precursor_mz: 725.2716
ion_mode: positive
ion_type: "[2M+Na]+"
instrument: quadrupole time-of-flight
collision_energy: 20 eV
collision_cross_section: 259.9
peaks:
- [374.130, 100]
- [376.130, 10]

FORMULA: C20H21N3OS
PRECURSOR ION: C40H42N6NaO2S2+
